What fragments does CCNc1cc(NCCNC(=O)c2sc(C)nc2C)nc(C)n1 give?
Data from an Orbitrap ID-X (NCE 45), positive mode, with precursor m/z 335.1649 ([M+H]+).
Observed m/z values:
strong (>30%): 140.0161 [C6H6NOS+] 153.1131 [C7H13N4+] 179.1290 [C9H15N4+] 183.0584 [C8H11N2OS+]
medium (5-30%): 59.0601 [C2H7N2+] 112.0211 [C5H6NS+] 114.0370 [C5H8NS+] 222.1354 [C10H16N5O+] 317.1542 [C15H21N6S+]
weak (<5%): 335.1671
